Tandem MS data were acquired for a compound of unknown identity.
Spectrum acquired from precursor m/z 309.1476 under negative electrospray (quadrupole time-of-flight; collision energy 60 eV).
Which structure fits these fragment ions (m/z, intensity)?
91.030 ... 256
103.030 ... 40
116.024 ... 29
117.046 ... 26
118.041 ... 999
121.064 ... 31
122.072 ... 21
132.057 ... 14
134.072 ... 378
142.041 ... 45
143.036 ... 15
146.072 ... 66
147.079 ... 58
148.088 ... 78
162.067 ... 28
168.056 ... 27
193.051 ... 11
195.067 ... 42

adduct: [M-H]-
formula: C16H18N6O
name: 5-[(2S,4R)-2-(3-cyclopropyl-1H-1,2,4-triazol-5-yl)-4-methoxypyrrolidin-1-yl]pyridine-2-carbonitrile
smiles: COC1CC(c2nc(C3CC3)n[nH]2)N(c2ccc(C#N)nc2)C1
